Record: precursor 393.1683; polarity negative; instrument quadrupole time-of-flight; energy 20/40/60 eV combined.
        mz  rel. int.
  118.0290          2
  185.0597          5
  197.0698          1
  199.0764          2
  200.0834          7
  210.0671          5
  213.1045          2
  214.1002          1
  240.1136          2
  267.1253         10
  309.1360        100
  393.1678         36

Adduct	[M-H]-
Neutral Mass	394.1753
Formula	C20H22N6O3
Precursor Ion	C20H21N6O3-
Smiles	COc1ccc(-c2nccc(N3CCC(NC(C)=O)(c4nc(C)no4)C3)n2)cc1
